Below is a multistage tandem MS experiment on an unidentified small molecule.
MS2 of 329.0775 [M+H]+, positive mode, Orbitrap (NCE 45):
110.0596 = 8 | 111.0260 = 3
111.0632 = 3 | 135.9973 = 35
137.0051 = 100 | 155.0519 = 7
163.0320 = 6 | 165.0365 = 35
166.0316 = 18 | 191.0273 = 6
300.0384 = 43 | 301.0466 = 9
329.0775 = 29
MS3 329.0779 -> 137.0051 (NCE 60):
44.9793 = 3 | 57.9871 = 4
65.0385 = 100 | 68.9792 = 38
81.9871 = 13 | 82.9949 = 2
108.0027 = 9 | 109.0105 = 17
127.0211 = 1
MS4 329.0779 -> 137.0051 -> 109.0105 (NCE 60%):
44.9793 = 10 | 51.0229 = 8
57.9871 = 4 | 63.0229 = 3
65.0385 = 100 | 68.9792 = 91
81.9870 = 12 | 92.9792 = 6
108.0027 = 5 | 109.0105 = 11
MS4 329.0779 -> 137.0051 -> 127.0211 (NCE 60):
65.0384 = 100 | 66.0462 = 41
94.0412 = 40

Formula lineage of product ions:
C17H17N2OS2+ -(C10H12N2S)-> C7H5OS+ -(CO)-> C6H5S+
FORMULA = C17H16N2OS2
SMILES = CCSc1cccc(C(=O)Nc2ccc3nc(C)sc3c2)c1
